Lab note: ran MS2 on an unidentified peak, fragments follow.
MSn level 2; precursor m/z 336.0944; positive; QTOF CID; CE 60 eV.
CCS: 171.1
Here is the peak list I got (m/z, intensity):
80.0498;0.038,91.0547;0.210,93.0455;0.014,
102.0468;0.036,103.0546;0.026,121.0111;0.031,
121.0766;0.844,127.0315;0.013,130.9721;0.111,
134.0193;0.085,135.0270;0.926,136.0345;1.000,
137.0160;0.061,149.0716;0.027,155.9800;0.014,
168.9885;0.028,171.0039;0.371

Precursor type [M+H]+; M(neutral) = 336.0944 - 1.0073 = 335.0871 Da.
formula_candidates=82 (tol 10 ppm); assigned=C16H18ClN3OS; error=+3.6 ppm; rdbe=9
Peak-by-peak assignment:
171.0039 C8H8ClS+, loss of C8H11N3O
136.0345 C8H8S+, loss of C8H11ClN3O
135.0270 C8H7S+, loss of C8H12ClN3O
134.0193 C8H6S+, loss of C8H13ClN3O
130.9721 C5H4ClS+, loss of C11H15N3O
121.0766 C7H9N2+, loss of C9H10ClNOS
121.0111 C7H5S+, loss of C9H14ClN3O
80.0498 C5H6N+, loss of C11H13ClN2OS
Here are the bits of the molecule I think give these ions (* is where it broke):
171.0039 *C1CCCc2sc(Cl)cc21
136.0345 *c1cc2c(s1)CCCC2*
135.0270 *c1cc2c(s1)CCCC2*
134.0193 *c1cc2c(s1)CCCC2*
Answer: C16H18ClN3OS, Cc1nccc(CCC(=O)NC2CCCc3sc(Cl)cc32)n1
